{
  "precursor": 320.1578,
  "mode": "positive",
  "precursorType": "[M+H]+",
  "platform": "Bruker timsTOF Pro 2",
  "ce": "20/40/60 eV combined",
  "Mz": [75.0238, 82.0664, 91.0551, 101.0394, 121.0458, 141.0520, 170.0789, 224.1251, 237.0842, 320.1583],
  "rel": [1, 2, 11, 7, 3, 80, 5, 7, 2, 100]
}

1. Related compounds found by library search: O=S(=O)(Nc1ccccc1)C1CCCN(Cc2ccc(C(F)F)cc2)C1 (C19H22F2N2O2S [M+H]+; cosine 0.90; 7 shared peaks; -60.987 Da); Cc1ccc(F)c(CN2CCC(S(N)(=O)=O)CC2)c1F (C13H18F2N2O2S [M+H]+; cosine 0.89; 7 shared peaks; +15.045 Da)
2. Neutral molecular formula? C17H19F2N3O
3. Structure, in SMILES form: FC(F)c1cccc(CN2CCC(Oc3cnccn3)CC2)c1
4. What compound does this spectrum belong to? 2-[(1-{[3-(difluoromethyl)phenyl]methyl}piperidin-4-yl)oxy]pyrazine
